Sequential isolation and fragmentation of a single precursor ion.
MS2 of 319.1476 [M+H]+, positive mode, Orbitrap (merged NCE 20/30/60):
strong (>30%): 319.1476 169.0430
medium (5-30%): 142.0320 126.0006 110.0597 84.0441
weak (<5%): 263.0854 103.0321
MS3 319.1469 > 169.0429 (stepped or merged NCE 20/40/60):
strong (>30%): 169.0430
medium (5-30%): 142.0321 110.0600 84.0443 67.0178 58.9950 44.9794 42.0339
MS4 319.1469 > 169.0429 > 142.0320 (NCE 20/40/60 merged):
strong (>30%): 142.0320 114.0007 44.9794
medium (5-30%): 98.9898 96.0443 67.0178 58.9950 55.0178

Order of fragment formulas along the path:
C17H23N2O2S+ -(C10H14O)-> C7H9N2OS+ -(CHN)-> C6H8NOS+
Q: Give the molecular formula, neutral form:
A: C17H22N2O2S
Q: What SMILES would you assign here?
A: Cc1cc(=O)nc(SCCOc2ccc(C(C)(C)C)cc2)[nH]1
